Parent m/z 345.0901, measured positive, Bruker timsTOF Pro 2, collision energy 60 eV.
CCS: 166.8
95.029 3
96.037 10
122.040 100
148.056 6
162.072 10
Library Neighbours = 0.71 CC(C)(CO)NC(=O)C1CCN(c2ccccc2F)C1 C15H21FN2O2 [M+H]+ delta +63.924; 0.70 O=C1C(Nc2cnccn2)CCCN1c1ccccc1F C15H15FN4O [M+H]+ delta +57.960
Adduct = [M+H]+
Formula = C12H16F4N2O3S
Fragments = 162.072 C10H9FN+, 148.056 C9H7FN+, 122.040 C7H5FN+, 96.037 C6H5F+
Groups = sulfone, methoxy, primary amine, aniline nitrogen, benzene ring, trifluoromethyl, aryl fluoride
Smiles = COCC(C)(N)CNc1ccc(F)cc1S(=O)(=O)C(F)(F)F
